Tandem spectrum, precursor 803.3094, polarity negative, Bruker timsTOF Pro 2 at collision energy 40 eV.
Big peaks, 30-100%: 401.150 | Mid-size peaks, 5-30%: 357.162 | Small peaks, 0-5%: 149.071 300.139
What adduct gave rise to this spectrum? [2M-H]-. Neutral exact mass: 402.1580. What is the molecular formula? C24H22N2O4. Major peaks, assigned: 401.150 C24H21N2O4-, 357.162 C23H21N2O2-. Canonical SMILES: O=C(O)CNC(=O)c1ccc(NC(=O)c2ccccc2CCc2ccccc2)cc1.
